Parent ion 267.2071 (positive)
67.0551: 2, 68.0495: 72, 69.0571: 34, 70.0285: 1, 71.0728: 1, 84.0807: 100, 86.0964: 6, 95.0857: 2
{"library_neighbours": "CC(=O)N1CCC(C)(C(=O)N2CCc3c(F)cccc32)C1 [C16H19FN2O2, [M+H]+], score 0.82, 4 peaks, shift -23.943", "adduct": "[M+H]+", "candidate_formulas": "C15H26N2O2 (+1.5 ppm), C12H27FN2O3 (-2.8 ppm), C10H27ClN6 (+4.7 ppm), C8H23FN8O (+7.3 ppm); 5 CHNOPSFCl formulas within 10 ppm", "formula": "C15H26N2O2", "fragments": "86.0964 C5H12N+, 84.0807 C5H10N+, 69.0571 C4H7N+, 68.0495 C4H6N+", "rdbe": "4", "smiles": "CN(C)C1(C(=O)N2CCOC3(CCCCC3)C2)CC1", "instrument": "Bruker timsTOF Pro 2", "collision_energy": "60 eV", "ccs": "164.8"}
